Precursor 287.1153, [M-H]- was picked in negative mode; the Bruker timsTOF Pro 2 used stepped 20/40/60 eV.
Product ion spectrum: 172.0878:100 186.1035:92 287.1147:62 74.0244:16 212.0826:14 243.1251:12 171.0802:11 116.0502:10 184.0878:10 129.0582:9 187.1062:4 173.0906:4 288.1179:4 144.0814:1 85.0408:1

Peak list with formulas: 186.1035 C11H12N3-; 172.0878 C10H10N3-; 74.0244 C2H4NO2-
Identify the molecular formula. C14H16N4O3
Which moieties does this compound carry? carboxylic acid, amide, benzene ring
Annotated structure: c1cccc(-c2nc(C)nn2CC(=O)NCC(=O)O)c1C
